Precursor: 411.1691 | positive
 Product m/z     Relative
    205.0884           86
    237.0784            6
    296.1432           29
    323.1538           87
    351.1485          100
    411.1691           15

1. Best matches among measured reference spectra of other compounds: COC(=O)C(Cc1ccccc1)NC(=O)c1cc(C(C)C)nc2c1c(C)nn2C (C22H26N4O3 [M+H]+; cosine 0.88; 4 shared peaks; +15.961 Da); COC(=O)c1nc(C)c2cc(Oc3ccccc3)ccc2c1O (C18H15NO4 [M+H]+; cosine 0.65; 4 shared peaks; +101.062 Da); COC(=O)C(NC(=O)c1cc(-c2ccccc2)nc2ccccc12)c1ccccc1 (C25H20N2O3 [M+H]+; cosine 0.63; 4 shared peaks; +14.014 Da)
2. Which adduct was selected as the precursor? [M+H]+
3. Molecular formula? C26H22N2O3
4. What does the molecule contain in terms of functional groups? ester; amide; methoxy; benzene ring; pyridine
5. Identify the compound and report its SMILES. c1ccc(-c2cc(C(=O)NC(Cc3ccccc3)C(=O)OC)c3ccccc3n2)cc1
6. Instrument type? Orbitrap ID-X
7. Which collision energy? NCE 45%
